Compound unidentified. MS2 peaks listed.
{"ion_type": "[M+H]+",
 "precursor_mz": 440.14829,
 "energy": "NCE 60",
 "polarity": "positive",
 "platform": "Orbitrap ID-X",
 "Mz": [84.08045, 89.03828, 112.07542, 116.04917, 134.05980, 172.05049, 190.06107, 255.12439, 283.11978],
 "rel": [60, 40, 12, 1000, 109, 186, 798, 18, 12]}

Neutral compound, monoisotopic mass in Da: 439.1411. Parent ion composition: C22H23ClN5O3+. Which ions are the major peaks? 172.05049 C9H6N3O+, 134.05980 C8H8NO+, 116.04917 C8H6N+, 89.03828 C7H5+, 84.08045 C5H10N+. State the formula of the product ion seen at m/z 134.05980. C8H8NO+. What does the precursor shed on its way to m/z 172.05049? C13H17ClN2O2. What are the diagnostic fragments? 84.08045 = tetrahydropyridinium (piperidine type). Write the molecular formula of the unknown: C22H22ClN5O3. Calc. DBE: 14. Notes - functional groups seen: amide; methoxy; benzene ring; pyridine; piperidine; pyrazole; aryl chloride. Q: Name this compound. N-(5-CHLORO-2-METHOXYPHENYL)-1-[5-(PYRIDIN-2-YL)-1H-PYRAZOLE-3-CARBONYL]PIPERIDINE-3-CARBOXAMIDE. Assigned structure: COc1ccc(Cl)cc1NC(=O)C1CCCN(C(=O)c2cc(-c3ccccn3)n[nH]2)C1.
